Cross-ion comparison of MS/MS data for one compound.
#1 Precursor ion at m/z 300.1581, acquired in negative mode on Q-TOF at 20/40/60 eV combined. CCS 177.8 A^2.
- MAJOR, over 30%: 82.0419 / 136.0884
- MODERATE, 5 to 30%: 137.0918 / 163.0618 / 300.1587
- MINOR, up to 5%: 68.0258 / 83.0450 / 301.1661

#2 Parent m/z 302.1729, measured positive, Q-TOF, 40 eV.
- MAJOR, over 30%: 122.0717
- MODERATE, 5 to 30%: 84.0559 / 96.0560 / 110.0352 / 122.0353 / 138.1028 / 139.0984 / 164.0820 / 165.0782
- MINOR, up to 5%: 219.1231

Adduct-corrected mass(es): 301.1654 from 300.1581 as [M-H]-; 301.1656 from 302.1729 as [M+H]+.
formula: C14H19N7O
fragments: from the [M+H]+ precursor, 165.0782 C7H9N4O+; 164.0820 C8H10N3O+; 122.0717 C6H8N3+; 122.0353 C5H4N3O+; 110.0352 C4H4N3O+
smiles: O=C(Nc1ccnn1C1CCC1)NC1CCCn2ncnc21
name: 1-(1-cyclobutyl-1H-pyrazol-5-yl)-3-{5H,6H,7H,8H-[1,2,4]triazolo[1,5-a]pyridin-8-yl}urea
